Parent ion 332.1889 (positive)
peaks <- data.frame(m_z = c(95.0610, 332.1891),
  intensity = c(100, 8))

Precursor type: [M+H]+. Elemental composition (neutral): C17H22FN5O. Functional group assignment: amide; tertiary amine; pyridine; pyrrolidine; pyrazole. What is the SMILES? CN(CC1CC(F)CN1Cc1cnn(C)c1)C(=O)c1ccncc1. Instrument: Bruker timsTOF Pro 2. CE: stepped 20/40/60 eV. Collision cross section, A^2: 178.0.
